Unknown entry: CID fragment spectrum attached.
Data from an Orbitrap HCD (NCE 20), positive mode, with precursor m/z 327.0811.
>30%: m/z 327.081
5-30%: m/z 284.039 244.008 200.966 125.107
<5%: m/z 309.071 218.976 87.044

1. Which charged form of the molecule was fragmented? [M+H]+
2. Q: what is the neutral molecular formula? C13H19BrN4O
3. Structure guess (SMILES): Cc1c(Br)c(C(=O)N2CCN3CCCC3C2)nn1C
